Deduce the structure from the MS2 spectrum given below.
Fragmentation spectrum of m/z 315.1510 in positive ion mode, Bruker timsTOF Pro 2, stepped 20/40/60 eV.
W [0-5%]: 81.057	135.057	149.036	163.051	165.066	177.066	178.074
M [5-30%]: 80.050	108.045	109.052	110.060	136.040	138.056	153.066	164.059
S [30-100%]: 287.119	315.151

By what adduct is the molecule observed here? [M+H]+. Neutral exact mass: 314.1431. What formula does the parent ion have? C18H20FN2O2+. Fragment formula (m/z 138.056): C7H8NO2+. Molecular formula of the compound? C18H19FN2O2. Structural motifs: amide; benzene ring; pyridine; aryl fluoride. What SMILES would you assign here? Cn1cc(C(=O)NCC2(c3ccc(F)cc3)CCC2)ccc1=O.
